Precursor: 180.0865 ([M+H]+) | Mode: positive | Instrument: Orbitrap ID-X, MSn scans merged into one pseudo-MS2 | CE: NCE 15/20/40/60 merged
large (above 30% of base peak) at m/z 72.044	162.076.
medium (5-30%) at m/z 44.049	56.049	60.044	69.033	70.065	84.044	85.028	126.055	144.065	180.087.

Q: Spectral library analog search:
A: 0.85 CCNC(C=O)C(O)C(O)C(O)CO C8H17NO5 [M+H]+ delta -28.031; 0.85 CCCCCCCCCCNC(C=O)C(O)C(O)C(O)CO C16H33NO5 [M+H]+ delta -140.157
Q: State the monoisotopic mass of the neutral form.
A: 179.0794
Q: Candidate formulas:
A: C6H13NO5 (-0.8 ppm)
Q: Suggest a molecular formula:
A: C6H13NO5
Q: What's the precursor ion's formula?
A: C6H14NO5+
Q: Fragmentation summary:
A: 162.076 C6H12NO4+; 84.044 C4H6NO+; 72.044 C3H6NO+
Q: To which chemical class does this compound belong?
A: Carbohydrates and carbohydrate conjugates
Q: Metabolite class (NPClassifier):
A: Carbohydrates; Aminosugars and aminoglycosides
Q: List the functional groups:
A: aldehyde, alcohol, primary amine
Q: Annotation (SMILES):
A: NC(C=O)C(O)C(O)C(O)CO
Q: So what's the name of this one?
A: 2-Amino-2-deoxymannose
Q: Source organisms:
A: Escherichia coli
